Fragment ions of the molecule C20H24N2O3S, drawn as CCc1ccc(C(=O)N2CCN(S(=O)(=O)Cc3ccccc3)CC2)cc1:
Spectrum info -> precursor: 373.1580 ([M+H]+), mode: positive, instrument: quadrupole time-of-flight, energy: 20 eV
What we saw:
big peaks [over 30%]: m/z 91.054 [C7H7+]; 133.065 [C9H9O+]
mid-size peaks [5 to 30%]: m/z 217.134 [C13H17N2O+]; 309.197; 373.158 [C20H25N2O3S+]
small peaks [up to 5%]: m/z 113.071 [C5H9N2O+]
